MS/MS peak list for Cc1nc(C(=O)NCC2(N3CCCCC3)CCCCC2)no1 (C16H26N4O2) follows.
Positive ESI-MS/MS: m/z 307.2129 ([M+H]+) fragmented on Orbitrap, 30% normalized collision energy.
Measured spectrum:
m/z (Th): 43.018,86.096,93.070,95.085,98.035,128.045,180.113,222.124,307.213
I: 22,1000,20,199,24,178,266,210,110
